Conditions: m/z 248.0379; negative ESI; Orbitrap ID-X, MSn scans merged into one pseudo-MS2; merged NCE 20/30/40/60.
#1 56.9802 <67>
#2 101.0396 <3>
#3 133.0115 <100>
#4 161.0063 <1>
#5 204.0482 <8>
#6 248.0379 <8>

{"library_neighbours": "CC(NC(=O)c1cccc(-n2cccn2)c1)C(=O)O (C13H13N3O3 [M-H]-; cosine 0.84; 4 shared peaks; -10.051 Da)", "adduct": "[M-H]-", "neutral_mass": "249.0460", "formula": "C12H11NO3S", "fragments": "204.0482 C11H10NOS-, 133.0115 C8H5S-", "groups": "carboxylic acid; amide; benzene ring; thiophene", "smiles": "CC(NC(=O)c1ccc2sccc2c1)C(=O)O"}
